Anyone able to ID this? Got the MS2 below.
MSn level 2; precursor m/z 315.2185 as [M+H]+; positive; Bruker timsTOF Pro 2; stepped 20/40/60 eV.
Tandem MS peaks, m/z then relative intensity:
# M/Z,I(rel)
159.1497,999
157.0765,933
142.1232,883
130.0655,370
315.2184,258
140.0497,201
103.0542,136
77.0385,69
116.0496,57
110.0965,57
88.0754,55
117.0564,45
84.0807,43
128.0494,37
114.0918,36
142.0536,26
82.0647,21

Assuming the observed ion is [M+H]+, M is 315.2185 - 1.0073 = 314.2112 Da.
Against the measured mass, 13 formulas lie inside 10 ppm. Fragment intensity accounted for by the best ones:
C18H26N4O +1.8 ppm, 99%
C15H27FN4O2 -1.8 ppm, 55%
C8H24F2N10O +3.1 ppm, 80%
Formula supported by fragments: C18H26N4O, +1.8 ppm, RDBE 8.
Interpretation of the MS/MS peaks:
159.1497 C8H19N2O+, loss of C10H8N2
157.0765 C10H9N2+, loss of C8H18N2O
142.1232 C8H16NO+, loss of C10H11N3
140.0497 C10H6N+, loss of C8H21N3O
128.0494 C9H6N+, loss of C9H21N3O
110.0965 C7H12N+, loss of C11H15N3O
88.0754 C4H10NO+, loss of C14H17N3
84.0807 C5H10N+, loss of C13H17N3O; tetrahydropyridinium (piperidine type)
77.0385 C6H5+, loss of C12H22N4O; phenyl
Putative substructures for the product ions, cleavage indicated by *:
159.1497 *NC1CCN(CCOC)CC1
157.0765 *Cc1c[nH]nc1-c1ccccc1
142.1232 *C1CCN(CCOC)CC1
110.0965 *CCN1CCC(*)CC1
Answer: C18H26N4O, COCCN1CCC(NCc2c[nH]nc2-c2ccccc2)CC1
